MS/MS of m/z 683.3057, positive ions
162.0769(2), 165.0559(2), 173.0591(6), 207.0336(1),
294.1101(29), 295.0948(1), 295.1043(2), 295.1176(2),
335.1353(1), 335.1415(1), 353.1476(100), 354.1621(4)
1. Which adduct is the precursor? [2M+Na]+
2. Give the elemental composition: C18H22N2O4
3. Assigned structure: NC(=O)CC1(O)CCCN(Cc2ccc(Oc3ccccc3)o2)C1
4. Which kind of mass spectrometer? Bruker timsTOF Pro 2
5. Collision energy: 60 eV
6. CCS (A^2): 244.1
